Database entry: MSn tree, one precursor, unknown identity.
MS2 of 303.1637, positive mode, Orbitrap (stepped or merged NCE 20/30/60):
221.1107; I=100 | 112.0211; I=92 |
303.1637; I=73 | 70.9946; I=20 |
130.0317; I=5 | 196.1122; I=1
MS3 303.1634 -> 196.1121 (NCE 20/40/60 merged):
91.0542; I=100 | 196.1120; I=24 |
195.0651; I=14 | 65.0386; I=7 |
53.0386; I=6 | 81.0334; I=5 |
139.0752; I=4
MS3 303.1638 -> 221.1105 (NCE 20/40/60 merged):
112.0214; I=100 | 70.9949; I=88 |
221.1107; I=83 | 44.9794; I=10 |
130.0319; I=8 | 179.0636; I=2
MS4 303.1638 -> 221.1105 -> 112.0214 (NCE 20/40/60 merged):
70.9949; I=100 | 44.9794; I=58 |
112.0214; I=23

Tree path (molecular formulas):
C16H23N4S+ -(C4H6N2)-> C12H17N2S+ -(C7H11N)-> C5H6NS+
What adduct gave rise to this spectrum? [M+H]+. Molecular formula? C16H22N4S. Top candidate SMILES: Cc1cnn(C2CC3CCC(C2)N3Cc2csc(C)n2)c1.
